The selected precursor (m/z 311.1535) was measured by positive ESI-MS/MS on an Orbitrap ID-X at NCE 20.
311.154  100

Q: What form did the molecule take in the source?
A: [M+H]+
Q: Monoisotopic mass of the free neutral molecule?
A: 310.1463
Q: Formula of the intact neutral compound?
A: C14H22N4O2S
